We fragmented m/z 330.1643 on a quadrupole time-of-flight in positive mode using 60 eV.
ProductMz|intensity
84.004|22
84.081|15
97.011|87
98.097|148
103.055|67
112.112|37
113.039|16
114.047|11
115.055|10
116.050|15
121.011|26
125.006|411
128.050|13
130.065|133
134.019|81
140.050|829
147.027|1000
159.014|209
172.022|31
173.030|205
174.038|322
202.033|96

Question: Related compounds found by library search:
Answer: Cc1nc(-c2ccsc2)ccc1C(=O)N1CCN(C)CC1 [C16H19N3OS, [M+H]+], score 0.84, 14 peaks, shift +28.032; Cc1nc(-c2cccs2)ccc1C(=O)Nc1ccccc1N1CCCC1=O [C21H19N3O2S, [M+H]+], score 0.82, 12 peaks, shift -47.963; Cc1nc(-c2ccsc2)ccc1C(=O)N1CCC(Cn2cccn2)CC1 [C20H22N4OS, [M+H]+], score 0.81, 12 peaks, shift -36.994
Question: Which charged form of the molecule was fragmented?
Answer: [M+H]+
Question: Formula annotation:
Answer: C18H23N3OS
Question: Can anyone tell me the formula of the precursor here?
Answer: C18H24N3OS+
Question: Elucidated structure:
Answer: C1CN(CC)CCC1NC(=O)c1ccc(-c2ccsc2)nc1C
